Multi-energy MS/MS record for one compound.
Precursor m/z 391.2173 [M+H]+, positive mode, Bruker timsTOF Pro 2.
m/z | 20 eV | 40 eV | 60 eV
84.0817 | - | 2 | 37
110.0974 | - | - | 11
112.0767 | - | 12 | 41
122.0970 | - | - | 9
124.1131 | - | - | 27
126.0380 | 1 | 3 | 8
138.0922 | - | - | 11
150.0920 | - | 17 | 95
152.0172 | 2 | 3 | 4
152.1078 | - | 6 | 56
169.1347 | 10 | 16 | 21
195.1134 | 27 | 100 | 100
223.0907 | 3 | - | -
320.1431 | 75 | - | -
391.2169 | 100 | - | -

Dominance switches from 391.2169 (C20H31N4O2S+) to 195.1134 (C10H15N2O2+) across the collision energy range.
1. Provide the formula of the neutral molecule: C20H30N4O2S
2. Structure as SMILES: C1CCN(C(CNC(=O)N2CCCCC2C2CNC(=O)C2)c2cccs2)C1
